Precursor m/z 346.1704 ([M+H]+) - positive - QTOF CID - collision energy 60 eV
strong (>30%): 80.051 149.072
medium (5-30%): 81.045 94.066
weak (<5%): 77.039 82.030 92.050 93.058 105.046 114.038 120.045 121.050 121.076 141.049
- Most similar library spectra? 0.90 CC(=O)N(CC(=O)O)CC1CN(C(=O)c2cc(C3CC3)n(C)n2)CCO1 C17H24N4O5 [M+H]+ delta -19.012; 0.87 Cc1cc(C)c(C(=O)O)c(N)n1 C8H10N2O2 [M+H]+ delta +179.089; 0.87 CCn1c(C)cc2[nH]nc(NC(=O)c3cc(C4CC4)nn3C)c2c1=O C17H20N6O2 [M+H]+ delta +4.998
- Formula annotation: C17H23N5OS
- Can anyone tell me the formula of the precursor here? C17H24N5OS+
- Identify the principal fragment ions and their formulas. 149.072 C8H9N2O+, 94.066 C6H8N+, 80.051 C5H6N+
- Annotation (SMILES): Cc1csc(N2CCN(C(=O)c3cc(C4CC4)nn3C)CC2C)n1
